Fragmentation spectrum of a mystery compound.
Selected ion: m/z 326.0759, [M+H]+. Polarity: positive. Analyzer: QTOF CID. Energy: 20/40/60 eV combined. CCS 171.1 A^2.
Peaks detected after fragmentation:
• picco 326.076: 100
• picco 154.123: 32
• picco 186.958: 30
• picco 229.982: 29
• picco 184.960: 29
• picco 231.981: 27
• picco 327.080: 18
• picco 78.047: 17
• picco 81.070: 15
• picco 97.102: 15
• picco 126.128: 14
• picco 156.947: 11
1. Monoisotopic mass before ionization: 325.0677
2. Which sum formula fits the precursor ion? C15H21BrNO2+
3. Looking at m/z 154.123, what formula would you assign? C9H16NO+
4. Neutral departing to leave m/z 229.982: C7H12
5. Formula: C15H20BrNO2
6. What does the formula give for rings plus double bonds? 6
7. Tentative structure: O=C(COc1ccccc1Br)NCC1CCCCC1
8. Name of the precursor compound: 2-(2-bromophenoxy)-N-(cyclohexylmethyl)acetamide
